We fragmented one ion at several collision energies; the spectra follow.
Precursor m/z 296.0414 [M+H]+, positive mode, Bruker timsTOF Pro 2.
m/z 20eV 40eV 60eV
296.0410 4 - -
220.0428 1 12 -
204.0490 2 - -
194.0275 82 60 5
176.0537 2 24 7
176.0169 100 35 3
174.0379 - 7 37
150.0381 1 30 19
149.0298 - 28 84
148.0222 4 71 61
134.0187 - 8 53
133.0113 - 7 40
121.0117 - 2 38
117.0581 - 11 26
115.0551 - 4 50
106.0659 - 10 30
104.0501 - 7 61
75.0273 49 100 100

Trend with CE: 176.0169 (C9H6NOS+) dominant early, 75.0273 (C3H7S+) dominant late.
1. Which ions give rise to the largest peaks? 220.0428 C11H10NO2S+; 194.0275 C9H8NO2S+; 176.0537 C10H10NS+; 176.0169 C9H6NOS+; 174.0379 C10H8NS+; 150.0381 C8H8NS+; 149.0298 C8H7NS+; 148.0222 C8H6NS+
2. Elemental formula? C13H13NO3S2
3. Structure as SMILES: N(C(=O)C(C)SC)c1ccc2sc(C(=O)O)cc2c1
